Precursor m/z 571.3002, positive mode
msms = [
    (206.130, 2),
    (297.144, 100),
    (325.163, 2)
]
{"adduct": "[2M+Na]+", "formula": "C13H18N6O", "smiles": "Cc1ccnc(N2CCCC(O)(Cn3ccnn3)C2)n1", "instrument": "Bruker timsTOF Pro 2", "collision_energy": "40 eV", "ccs": "214.8"}
